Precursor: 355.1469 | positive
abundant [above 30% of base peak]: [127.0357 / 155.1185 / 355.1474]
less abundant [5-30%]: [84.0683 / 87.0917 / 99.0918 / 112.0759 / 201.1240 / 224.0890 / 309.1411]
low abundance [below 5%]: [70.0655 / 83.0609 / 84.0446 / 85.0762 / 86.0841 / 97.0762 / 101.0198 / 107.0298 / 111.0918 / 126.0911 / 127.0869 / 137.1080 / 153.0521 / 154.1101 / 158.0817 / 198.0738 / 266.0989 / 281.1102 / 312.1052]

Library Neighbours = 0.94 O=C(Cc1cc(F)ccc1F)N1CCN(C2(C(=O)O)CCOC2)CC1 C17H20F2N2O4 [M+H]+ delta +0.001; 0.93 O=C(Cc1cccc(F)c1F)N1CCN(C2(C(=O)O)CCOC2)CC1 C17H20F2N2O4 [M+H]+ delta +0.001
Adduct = [M+H]+
Neutral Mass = 354.1391
Formula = C17H20F2N2O4
Fragments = 309.1411 C16H19F2N2O2+; 224.0890 C12H12F2NO+; 201.1240 C9H17N2O3+; 155.1185 C8H15N2O+; 127.0357 C7H5F2+
Groups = carboxylic acid, amide, tertiary amine, benzene ring, piperazine, aryl fluoride
Smiles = O=C(Cc1ccc(F)c(F)c1)N1CCN(C2(C(=O)O)CCOC2)CC1
Instrument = Bruker timsTOF Pro 2
Collision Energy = stepped 20/40/60 eV
Ccs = 173.7
